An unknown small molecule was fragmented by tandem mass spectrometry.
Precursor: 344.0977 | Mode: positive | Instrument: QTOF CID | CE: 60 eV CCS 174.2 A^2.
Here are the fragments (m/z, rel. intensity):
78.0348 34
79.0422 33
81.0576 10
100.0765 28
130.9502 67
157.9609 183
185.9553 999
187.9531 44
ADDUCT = [M+H]+
FORMULA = C14H22BrN3O2
SMILES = c1c(Br)cn(C)c1C(=O)NC(C)CCN1CCOCC1
